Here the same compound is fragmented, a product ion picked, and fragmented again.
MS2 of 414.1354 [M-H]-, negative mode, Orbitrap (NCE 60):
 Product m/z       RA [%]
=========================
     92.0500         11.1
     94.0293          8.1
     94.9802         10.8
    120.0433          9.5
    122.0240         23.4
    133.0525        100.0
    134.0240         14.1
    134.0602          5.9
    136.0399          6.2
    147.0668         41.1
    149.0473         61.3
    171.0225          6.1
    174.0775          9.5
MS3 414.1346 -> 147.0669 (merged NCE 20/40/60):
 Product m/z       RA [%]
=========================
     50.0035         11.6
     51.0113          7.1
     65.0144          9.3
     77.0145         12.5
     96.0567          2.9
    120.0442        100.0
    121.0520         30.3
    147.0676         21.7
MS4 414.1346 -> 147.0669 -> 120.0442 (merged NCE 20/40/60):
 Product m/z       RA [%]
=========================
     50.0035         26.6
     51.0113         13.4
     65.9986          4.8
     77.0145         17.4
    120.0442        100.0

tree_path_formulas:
C18H20N7O3S- -(C11H13N3O3S)-> C7H7N4- -(C2H3)-> C5H4N4-
{"formula": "C18H21N7O3S", "smiles": "CC(=O)Nc1ccc(S(=O)(=O)N2CCN(c3cnn4c(C)nnc4c3)CC2)cc1", "name": "N-{4-[(4-{3-METHYL-[1,2,4]TRIAZOLO[4,3-B]PYRIDAZIN-7-YL}PIPERAZIN-1-YL)SULFONYL]PHENYL}ACETAMIDE"}
